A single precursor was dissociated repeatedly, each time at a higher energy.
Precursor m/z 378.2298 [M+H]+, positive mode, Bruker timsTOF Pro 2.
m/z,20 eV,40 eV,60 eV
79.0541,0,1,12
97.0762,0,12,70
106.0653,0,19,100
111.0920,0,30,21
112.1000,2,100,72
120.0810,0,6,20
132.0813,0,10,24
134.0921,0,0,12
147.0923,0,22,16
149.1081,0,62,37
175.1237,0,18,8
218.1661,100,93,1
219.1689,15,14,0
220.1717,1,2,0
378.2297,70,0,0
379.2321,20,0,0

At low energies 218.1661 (C13H20N3+) dominates the spectrum; 106.0653 (C7H8N+) does so at high energies.
1. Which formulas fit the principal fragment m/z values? 218.1661 C13H20N3+, 175.1237 C11H15N2+, 149.1081 C9H13N2+, 147.0923 C9H11N2+, 132.0813 C9H10N+, 120.0810 C8H10N+, 112.1000 C6H12N2+, 111.0920 C6H11N2+
2. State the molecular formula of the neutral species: C22H27N5O
3. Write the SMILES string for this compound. c1cc(C)ccc1-c1noc(C(C)N2CCN(Cc3ncccc3C)CC2)n1
